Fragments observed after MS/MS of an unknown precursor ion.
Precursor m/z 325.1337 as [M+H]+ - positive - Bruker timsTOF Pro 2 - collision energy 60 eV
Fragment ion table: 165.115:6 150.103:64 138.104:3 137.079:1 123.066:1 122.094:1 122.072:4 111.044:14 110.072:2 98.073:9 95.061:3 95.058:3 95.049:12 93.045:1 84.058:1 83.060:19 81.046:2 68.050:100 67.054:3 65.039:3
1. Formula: C14H20N4O3S
2. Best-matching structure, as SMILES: C1CC(NS(=O)(=O)c2cc(C)oc2C)c2nc(CC)nn2C1
